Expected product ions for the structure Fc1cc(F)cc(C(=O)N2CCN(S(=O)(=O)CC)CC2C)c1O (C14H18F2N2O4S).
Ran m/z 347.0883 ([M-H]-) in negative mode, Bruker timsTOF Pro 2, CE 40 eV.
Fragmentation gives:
[peak 79.9815 / 88 (H2NO2S-); peak 99.0929 / 127 (C5H11N2-); peak 108.0131 / 240 (C2H6NO2S-); peak 129.0156 / 999 (C6H3F2O-); peak 163.0544 / 107 (C5H11N2O2S-); peak 171.0261 / 74 (C8H5F2O2-); peak 172.0211 / 33 (C7H4F2NO2-); peak 185.0297 / 42; peak 191.0861 / 456 (C7H15N2O2S-); peak 198.0378 / 710; peak 212.0534 / 681 (C10H8F2NO2-); peak 255.0965 / 658]
CCS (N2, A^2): 174.5
